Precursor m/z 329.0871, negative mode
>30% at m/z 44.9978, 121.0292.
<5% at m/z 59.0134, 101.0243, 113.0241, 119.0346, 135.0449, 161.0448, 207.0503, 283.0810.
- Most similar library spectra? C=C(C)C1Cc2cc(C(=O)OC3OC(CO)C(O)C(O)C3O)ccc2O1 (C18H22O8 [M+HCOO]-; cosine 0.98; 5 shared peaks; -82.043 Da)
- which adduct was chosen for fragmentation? [M+HCOO]-
- Composition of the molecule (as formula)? C13H16O7
- Annotate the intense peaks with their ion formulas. 283.0810 C13H15O7-; 121.0292 C7H5O2-; 44.9978 CHO2-
- Based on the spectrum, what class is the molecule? Carbohydrates and carbohydrate conjugates
- Natural-product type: Shikimates and Phenylpropanoids; Phenolic acids (C6-C1)
- 2D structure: c1cccc(C(=O)OC2OC(CO)C(O)C(O)C2O)c1
- What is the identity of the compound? periplanetin
- From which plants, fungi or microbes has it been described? Cydonia oblonga, Chaenomeles sinensis, Prunus serotina and 1 more
- MS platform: Orbitrap ID-X
- Which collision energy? NCE 20%
